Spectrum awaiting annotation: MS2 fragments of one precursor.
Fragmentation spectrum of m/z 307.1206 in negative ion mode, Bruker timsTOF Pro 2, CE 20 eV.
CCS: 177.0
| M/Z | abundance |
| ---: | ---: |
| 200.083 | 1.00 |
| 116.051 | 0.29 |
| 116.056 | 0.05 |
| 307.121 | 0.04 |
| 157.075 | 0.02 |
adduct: [M-H]-
neutral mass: 308.1273
fragments: 200.083 C11H10N3O-
formula: C17H16N4O2
groups: amide; benzene ring; pyridine; pyrazole
name: N-[(6-hydroxypyridin-3-yl)methyl]-5-methyl-1-phenyl-1H-pyrazole-3-carboxamide
smiles: Cc1cc(C(=O)NCc2ccc(O)nc2)nn1-c1ccccc1
